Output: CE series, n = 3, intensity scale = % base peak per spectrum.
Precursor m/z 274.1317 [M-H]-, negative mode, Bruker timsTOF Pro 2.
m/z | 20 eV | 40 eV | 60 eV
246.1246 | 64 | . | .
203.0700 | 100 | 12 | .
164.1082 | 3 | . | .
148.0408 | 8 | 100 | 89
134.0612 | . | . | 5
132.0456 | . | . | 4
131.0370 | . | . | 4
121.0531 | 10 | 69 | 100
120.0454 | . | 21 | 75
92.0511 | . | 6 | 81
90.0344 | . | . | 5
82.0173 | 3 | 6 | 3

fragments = 148.0408 C8H6NO2-; 120.0454 C7H6NO-; 92.0511 C6H6N-
formula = C13H17N5O2
smiles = CCCOc1ccc(NC(=O)Cn2cnnn2)c(C)c1
